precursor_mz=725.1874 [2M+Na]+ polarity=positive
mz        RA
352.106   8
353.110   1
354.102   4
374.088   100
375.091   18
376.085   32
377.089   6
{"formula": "C16H18ClN3O4", "precursor_ion": "C32H36Cl2N6NaO8+", "instrument": "Bruker timsTOF Pro 2", "collision_energy": "20 eV", "ccs": "251.6"}
